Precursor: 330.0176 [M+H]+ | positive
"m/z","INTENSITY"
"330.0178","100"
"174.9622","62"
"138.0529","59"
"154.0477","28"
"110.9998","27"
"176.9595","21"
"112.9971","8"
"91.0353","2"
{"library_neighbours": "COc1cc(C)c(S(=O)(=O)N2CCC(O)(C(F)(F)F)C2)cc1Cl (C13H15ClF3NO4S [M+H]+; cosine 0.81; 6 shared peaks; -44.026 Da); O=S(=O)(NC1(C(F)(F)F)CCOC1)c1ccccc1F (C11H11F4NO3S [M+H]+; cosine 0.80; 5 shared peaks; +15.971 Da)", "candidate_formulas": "C11H11ClF3NO3S (+0.9 ppm), C9H8ClN7O3S (+1.6 ppm), C10F5N7O (+5.7 ppm); 93 CHNOPSFCl formulas within 10 ppm", "formula": "C11H11ClF3NO3S", "smiles": "c1ccc(Cl)cc1S(=O)(=O)N1CCC(O)(C(F)(F)F)C1", "name": "1-(3-chlorobenzenesulfonyl)-3-(trifluoromethyl)pyrrolidin-3-ol", "instrument": "Bruker timsTOF Pro 2", "collision_energy": "20 eV", "ccs": "161.9"}
